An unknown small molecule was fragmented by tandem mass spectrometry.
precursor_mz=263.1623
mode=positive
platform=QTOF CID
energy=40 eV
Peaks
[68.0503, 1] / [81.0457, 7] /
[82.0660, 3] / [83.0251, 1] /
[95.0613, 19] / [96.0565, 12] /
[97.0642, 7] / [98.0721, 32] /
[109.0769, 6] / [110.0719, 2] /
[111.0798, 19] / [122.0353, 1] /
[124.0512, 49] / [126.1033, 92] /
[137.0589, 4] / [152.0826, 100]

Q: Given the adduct [M+H]+, what is the neutral mass? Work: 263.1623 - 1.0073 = 262.1550 Da.
12 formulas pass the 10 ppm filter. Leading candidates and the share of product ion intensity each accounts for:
C9H19FN6O2 -1.3 ppm, 100%
C12H18N6O +3.1 ppm, 100%
C16H22O3 -7.1 ppm, 89%
Fragment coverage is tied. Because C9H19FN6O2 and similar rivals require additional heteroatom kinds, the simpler C12H18N6O is chosen (+3.1 ppm; RDBE 7).
So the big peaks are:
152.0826 C7H10N3O+, loss of C5H9N3
126.1033 C6H12N3+, loss of C6H7N3O
124.0512 C5H6N3O+, loss of C7H13N3
109.0769 C6H9N2+, loss of C6H10N4O
98.0721 C4H8N3+, loss of C8H11N3O
96.0565 C4H6N3+, loss of C8H13N3O
95.0613 C5H7N2+, loss of C7H12N4O
81.0457 C4H5N2+, loss of C8H14N4O
Best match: CCc1cc(NC(=O)NCc2c[nH]nc2C)n(C)n1 [C12H18N6O]
